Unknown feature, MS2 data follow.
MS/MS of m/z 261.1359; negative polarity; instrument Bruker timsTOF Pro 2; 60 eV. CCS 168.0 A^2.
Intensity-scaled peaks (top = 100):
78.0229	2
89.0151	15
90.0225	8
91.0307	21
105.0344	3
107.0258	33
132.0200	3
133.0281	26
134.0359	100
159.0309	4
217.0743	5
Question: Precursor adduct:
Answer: [M-H]-
Question: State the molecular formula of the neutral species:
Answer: C13H18N4O2
Question: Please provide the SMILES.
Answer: CCC(C)(CC)NC(=O)c1ccc2[nH]c(=O)[nH]c2n1
